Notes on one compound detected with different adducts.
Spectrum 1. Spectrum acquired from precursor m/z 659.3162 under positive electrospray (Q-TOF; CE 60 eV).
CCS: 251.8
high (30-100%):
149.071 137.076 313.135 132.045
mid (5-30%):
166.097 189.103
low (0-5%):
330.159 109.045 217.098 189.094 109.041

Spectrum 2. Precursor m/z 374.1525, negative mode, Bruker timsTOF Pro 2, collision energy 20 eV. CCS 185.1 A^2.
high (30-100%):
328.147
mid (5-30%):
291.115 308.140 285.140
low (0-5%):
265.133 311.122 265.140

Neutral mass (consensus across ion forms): 329.1545 from 659.3162 as [2M+H]+, 329.1543 from 374.1525 as [M+HCOO]-
- Identify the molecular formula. C18H20FN3O2
- For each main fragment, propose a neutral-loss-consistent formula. from the [2M+H]+ precursor, 313.135 C18H18FN2O2+, 166.097 C8H12N3O+, 149.071 C8H9N2O+, 137.076 C9H10F+, 132.045 C8H6NO+
- Molecular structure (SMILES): CC(C)(C(=O)NCc1cccc(NC(N)=O)c1)c1ccccc1F
- Which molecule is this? N-{[3-(carbamoylamino)phenyl]methyl}-2-(2-fluorophenyl)-2-methylpropanamide
